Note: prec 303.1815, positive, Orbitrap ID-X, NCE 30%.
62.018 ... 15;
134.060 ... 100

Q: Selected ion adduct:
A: [M+H]+
Q: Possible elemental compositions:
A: C16H22N4O2 (-0.2 ppm), C8H24ClFN8O (-1.1 ppm), C9H22N10S (-2.4 ppm), C9H19FN10O (+4.9 ppm); 11 CHNOPSFCl formulas within 5 ppm
Q: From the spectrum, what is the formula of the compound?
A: C16H22N4O2
Q: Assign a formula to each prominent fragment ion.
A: 134.060 C8H8NO+
Q: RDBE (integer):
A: 8
Q: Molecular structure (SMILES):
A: CNc1ccccc1C(=O)N1CCC(N2CCNC2=O)CC1
